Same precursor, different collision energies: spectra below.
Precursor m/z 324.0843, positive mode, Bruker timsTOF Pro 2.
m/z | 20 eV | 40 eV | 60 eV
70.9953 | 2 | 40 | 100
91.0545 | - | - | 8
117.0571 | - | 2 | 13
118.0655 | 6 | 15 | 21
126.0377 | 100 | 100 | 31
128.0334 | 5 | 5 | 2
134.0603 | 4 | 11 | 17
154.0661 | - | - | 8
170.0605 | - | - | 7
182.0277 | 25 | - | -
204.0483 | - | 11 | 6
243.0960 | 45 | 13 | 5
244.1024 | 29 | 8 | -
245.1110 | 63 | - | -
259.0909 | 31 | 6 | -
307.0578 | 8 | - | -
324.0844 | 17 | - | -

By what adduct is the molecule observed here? [M+H]+. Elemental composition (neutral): C14H17N3O2S2. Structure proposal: CCc1nc(CN2CCc3cc(S(N)(=O)=O)ccc32)cs1.
